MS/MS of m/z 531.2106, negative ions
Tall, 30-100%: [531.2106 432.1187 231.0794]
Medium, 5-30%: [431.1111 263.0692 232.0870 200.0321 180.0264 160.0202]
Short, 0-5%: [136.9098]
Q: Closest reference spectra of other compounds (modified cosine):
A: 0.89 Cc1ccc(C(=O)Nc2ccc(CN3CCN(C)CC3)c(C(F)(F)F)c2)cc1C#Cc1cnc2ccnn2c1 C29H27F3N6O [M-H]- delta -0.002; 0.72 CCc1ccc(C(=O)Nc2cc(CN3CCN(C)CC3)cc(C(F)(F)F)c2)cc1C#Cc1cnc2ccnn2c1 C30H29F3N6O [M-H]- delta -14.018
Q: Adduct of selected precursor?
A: [M-H]-
Q: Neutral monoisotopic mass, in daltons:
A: 532.2198
Q: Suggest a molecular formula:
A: C29H27F3N6O
Q: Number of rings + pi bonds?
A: 18
Q: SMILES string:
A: c1(C)ccc(C(=O)Nc2ccc(CN3CCN(C)CC3)c(C(F)(F)F)c2)cc1C#Cc1cnc2[nH]ncc2c1
Q: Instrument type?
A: Orbitrap ID-X, MSn scans merged into one pseudo-MS2
Q: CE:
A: NCE 20/40/45/60 merged
